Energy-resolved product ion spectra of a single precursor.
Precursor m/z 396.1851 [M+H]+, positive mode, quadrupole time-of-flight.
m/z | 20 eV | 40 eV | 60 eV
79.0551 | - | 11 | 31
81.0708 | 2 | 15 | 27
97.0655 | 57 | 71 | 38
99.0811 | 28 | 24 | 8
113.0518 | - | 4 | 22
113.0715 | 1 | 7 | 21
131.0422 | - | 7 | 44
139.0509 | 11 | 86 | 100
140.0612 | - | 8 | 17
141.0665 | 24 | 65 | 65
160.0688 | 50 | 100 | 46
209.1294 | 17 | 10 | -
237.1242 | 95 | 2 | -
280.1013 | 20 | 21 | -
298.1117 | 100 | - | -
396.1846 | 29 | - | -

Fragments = 298.1117 C12H14F2N5O2+, 280.1013 C12H12F2N5O+, 237.1242 C12H17N2O3+, 160.0688 C6H8F2N3+, 140.0612 C6H7FN3+, 131.0422 C5H5F2N2+, 113.0715 C5H9N2O+, 99.0811 C6H11O+
Formula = C18H23F2N5O3
Smiles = Cc1nn(C)c(OCC2CCCCO2)c1C(=O)NCc1nccc(C(F)F)n1
